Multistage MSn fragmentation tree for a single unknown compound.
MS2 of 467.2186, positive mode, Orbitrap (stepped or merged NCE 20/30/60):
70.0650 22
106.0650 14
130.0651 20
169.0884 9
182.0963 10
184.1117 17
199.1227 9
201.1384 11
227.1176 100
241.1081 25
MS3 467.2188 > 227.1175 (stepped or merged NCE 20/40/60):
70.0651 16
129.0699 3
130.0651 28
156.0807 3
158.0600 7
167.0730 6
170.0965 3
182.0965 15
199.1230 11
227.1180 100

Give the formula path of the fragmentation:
C27H27N6O2+ -(C13H12N4O)-> C14H15N2O+
ADDUCT	[M+H]+
FORMULA	C27H26N6O2
SMILES	c12ccccc1[nH]c(C1CCCN(C(=O)Nc3cccc(Cn4nc5ccccn5c4=O)c3)C1)c2
